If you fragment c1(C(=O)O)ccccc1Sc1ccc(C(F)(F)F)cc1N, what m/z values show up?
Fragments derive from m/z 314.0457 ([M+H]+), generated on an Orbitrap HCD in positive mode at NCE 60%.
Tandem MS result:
1) 276.029 = 100
2) 153.000 = 90
3) 217.988 = 68
4) 199.045 = 54
5) 227.040 = 52
6) 296.035 = 42
7) 248.034 = 27
8) 109.011 = 25
9) 256.023 = 20
10) 264.063 = 19
11) 105.033 = 18
12) 249.018 = 16
13) 174.016 = 16
14) 263.055 = 15
15) 258.018 = 15
16) 228.028 = 15
17) 162.053 = 13
18) 278.025 = 9
19) 209.029 = 8
20) 97.011 = 8
